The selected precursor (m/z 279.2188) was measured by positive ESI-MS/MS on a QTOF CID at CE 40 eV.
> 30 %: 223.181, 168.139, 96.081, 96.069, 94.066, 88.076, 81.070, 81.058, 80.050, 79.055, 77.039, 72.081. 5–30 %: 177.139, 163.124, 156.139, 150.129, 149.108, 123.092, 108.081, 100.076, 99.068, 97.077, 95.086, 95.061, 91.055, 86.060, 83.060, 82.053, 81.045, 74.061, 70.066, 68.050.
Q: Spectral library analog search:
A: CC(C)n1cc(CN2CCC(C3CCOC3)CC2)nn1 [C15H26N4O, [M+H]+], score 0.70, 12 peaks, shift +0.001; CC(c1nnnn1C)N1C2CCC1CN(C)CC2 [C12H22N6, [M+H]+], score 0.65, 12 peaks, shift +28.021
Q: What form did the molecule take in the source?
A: [M+H]+
Q: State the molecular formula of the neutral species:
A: C15H26N4O
Q: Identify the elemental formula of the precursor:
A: C15H27N4O+
Q: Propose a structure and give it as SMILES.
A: C(C)(C)n1cc(CN2CCOCC(C3CCC3)C2)nn1
Q: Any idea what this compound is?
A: 6-cyclobutyl-4-{[1-(propan-2-yl)-1H-1,2,3-triazol-4-yl]methyl}-1,4-oxazepane
